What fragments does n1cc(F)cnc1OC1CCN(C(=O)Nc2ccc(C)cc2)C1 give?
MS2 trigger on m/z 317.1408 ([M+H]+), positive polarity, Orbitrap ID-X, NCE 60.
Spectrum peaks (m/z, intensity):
41.0384:5[C3H5+] 68.0491:7[C4H6N+] 69.0331:4[C4H5O+] 70.0647:100[C4H8N+] 96.0439:10[C5H6NO+] 106.0647:2[C7H8N+] 115.0298:18[C4H4FN2O+] 210.0672:5[C9H9FN3O2+]
